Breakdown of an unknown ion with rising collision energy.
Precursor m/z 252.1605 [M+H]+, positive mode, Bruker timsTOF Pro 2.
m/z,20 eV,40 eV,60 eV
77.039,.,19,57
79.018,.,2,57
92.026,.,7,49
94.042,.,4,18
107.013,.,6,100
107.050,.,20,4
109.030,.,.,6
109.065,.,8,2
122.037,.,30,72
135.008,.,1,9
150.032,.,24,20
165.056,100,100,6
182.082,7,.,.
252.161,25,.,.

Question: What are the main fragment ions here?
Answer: 165.056 C9H9O3+, 122.037 C7H6O2+, 107.050 C7H7O+, 94.042 C6H6O+, 92.026 C6H4O+, 79.018 C5H3O+, 77.039 C6H5+
Question: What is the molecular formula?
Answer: C14H21NO3
Question: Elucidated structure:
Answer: c1(OC)ccc(OC)cc1C(=O)NC(C)C(C)C
